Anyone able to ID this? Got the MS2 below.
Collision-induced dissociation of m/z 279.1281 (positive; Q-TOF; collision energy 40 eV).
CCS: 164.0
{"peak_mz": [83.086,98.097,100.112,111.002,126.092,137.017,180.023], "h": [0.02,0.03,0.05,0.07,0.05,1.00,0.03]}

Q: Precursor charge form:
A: [M+H]+
Q: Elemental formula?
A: C13H18N4OS
Q: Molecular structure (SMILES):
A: O=C(NCc1cn2ccsc2n1)N1CCCCCC1
